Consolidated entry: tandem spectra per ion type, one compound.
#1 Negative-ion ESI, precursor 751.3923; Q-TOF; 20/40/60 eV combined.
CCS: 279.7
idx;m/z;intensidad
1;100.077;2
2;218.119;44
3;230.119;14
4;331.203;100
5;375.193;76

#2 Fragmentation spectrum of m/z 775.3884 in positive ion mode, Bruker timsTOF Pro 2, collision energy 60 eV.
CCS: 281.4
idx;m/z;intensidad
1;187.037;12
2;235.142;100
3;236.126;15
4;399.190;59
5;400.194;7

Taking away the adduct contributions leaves 376.1998 from 751.3923 as [2M-H]-; 376.1996 from 775.3884 as [2M+Na]+.
Question: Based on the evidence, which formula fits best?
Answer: C20H28N2O5
Question: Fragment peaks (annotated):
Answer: from the [2M+Na]+ precursor, 399.190 C20H28N2NaO5+, 235.142 C11H20N2NaO2+, 187.037 C9H8NaO3+
Question: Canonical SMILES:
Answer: COc1ccc(C(NC(=O)C2CCCN(C(=O)C(C)(C)C)C2)C(=O)O)cc1
